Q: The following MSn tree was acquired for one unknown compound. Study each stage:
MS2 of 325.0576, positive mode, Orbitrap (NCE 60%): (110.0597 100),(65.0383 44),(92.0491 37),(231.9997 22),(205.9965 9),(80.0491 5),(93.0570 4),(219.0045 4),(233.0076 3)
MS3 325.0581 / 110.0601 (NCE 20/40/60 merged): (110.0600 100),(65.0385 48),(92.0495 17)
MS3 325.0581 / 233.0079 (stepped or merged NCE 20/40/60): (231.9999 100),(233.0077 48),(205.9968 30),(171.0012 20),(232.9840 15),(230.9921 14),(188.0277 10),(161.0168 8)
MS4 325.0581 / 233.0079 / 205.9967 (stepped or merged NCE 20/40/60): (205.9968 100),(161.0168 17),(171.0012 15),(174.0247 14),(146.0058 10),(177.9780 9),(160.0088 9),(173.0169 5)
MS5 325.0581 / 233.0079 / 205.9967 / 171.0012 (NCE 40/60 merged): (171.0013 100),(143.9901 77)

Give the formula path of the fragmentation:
C16H13N4S2+, minus C6H6N gives C10H7N3S2+, minus CHN gives C9H6N2S2+, minus H3S gives C9H3N2S+
1. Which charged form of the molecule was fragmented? [M+H]+
2. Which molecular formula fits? C16H12N4S2
3. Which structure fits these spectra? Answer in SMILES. c1ccc(CNc2ncnc3scc(-c4cccs4)c23)nc1
